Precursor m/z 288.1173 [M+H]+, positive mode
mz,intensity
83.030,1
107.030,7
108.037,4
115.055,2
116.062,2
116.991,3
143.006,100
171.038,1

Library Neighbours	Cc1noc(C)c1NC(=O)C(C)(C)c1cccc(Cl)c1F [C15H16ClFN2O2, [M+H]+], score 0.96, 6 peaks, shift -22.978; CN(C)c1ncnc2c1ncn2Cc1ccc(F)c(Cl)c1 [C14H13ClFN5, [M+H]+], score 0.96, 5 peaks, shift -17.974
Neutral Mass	287.1088
Formula	C14H19ClFNO2
Smiles	CC(CCO)NC(=O)C(C)(C)c1ccc(Cl)cc1F
Instrument	Bruker timsTOF Pro 2
Collision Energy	60 eV
Ccs	163.2
